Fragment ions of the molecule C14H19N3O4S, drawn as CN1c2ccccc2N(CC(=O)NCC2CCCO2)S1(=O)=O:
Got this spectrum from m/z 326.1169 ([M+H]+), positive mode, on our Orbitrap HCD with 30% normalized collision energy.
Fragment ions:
+++, > 30 %: 133.076 [C8H9N2+] | ++, 5–30 %: 85.064 [C5H9O+]; 102.091 [C5H12NO+] | +, ≤ 5 %: 197.038 [C8H9N2O2S+]
